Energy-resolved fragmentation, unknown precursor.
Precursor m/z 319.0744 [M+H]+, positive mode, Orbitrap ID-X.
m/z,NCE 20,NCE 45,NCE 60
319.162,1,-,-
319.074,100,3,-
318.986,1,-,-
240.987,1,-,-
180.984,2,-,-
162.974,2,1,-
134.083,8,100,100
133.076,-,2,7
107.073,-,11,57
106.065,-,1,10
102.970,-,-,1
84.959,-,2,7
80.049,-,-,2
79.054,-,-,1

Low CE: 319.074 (C15H15N2O4S+) most intense. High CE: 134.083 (C8H10N2+) most intense.
FRAGMENTS: 134.083 C8H10N2+, 107.073 C7H9N+, 106.065 C7H8N+
FORMULA: C15H14N2O4S
SMILES: O=S(=O)(Nc1cnc2c(c1)CCC2)c1cccc2c1OCO2
